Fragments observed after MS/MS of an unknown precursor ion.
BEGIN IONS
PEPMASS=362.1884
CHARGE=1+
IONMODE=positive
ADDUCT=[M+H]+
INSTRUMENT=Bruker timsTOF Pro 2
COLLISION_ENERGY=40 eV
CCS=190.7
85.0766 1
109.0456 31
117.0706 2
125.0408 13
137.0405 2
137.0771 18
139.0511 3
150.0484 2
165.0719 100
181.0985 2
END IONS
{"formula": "C19H24FN3O3", "smiles": "CCCc1noc(CCCC(=O)NC2CCCOc3cc(F)ccc32)n1"}
